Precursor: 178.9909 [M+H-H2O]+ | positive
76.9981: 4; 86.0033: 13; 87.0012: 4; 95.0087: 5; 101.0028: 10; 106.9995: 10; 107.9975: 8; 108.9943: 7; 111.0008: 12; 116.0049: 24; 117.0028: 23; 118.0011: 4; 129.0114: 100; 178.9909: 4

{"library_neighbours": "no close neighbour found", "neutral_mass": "195.9943", "formula": "C7H4N2O3S", "rdbe": "7", "smiles": "O=C(O)c1cnc2sccn2c1=O", "instrument": "Orbitrap ID-X", "collision_energy": "30% (normalized)"}
